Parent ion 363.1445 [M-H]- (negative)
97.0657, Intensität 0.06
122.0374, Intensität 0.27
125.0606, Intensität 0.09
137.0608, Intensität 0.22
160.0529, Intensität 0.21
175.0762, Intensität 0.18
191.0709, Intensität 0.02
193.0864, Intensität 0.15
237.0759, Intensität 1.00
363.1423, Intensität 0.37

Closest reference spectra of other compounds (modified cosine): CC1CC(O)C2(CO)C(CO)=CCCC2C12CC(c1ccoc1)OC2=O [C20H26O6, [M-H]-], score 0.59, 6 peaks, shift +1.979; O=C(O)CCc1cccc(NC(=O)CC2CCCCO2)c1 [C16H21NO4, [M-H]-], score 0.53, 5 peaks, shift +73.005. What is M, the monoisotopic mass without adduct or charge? 364.1522. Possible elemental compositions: C19H24O7 (-1.2 ppm), C11H27F2N4O3PS (+2.3 ppm), C10H26F2N6O2S2 (-2.5 ppm), C8H17F5N10O (+3.0 ppm); 41 CHNOPSFCl formulas within 5 ppm. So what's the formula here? C19H24O7. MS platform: Orbitrap ID-X. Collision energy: NCE 20/30/60 merged.
